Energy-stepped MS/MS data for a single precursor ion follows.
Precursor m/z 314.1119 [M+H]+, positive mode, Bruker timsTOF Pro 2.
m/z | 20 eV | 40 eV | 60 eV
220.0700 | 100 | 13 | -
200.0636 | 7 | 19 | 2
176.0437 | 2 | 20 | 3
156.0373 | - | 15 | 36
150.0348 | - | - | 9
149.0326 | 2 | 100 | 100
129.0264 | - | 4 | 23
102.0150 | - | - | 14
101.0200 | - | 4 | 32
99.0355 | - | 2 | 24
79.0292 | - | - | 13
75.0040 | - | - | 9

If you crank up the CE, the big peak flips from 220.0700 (C8H9F3N3O+) to 149.0326 (C5H4F3N2+).
Annotate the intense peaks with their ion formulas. 220.0700 C8H9F3N3O+, 176.0437 C6H5F3N3+, 156.0373 C6H4F2N3+, 149.0326 C5H4F3N2+, 129.0264 C5H3F2N2+, 102.0150 C4H2F2N+, 99.0355 C4H4FN2+, 79.0292 C4H3N2+
Which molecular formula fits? C14H14F3N3O2
Structure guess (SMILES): O=C(Cn1ccc(C(F)(F)F)n1)NCCOc1ccccc1
